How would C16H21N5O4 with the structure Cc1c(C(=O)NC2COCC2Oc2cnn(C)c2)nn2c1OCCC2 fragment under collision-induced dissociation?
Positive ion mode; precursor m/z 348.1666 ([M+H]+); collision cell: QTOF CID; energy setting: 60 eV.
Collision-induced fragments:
80.0136|18 C4H2NO+
82.0293|6 C4H4NO+
109.0404|19 C5H5N2O+
109.0770|3 C6H9N2+
137.0354|10 C6H5N2O2+
164.0829|5 C8H10N3O+
165.0671|100 C8H9N2O2+
